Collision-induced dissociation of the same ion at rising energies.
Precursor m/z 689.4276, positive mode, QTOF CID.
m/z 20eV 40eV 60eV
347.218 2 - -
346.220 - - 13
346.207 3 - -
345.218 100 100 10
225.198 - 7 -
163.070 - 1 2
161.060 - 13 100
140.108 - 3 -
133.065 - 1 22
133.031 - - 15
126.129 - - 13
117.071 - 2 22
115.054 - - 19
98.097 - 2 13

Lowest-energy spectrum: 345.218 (C20H29N2O3+) on top. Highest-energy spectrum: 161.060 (C10H9O2+) on top.
Ion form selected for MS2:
[2M+H]+
Empirical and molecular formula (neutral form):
C20H28N2O3
What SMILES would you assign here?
CC1CN(C2CCN(C(=O)c3ccccc3OC3CC3)CC2)CCO1
Substance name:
4-[1-(2-cyclopropoxybenzoyl)piperidin-4-yl]-2-methylmorpholine
